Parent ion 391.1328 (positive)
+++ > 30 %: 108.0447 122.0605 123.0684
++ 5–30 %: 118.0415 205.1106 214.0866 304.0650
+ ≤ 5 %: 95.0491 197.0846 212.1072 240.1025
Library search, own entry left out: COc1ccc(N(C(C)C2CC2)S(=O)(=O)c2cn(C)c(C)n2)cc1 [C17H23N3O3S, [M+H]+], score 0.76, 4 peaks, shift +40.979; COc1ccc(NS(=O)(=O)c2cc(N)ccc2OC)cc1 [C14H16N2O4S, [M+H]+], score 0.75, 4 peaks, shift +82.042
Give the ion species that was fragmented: [M+H]+
Based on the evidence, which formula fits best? C19H22N2O5S
Annotate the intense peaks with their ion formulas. 205.1106 C12H15NO2+; 123.0684 C7H9NO+; 122.0605 C7H8NO+; 118.0415 C8H6O+; 108.0447 C6H6NO+
Ring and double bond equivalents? 10
Structure, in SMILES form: COc1ccc(NS(=O)(=O)c2cc(C(=O)N3CCOCC3)ccc2C)cc1
Which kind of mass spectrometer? Bruker timsTOF Pro 2
Energy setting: 40 eV
CCS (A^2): 186.7
